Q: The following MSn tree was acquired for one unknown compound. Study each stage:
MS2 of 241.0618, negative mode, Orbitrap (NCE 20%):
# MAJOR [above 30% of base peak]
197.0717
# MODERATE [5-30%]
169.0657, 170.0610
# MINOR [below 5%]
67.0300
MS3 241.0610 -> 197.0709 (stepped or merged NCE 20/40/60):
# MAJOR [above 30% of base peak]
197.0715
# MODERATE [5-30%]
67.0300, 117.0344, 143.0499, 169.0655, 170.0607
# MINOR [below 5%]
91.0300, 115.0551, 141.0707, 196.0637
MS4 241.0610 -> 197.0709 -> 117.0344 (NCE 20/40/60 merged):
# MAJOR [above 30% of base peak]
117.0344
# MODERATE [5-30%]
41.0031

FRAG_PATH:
C13H9N2O3- -(CO2)-> C12H9N2O- -(C4H4N2)-> C8H5O-
Q: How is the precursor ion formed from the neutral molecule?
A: [M-H]-
Q: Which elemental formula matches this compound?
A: C13H10N2O3
Q: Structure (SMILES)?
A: O=C(O)c1oc2ccccc2c1Cn1cccn1
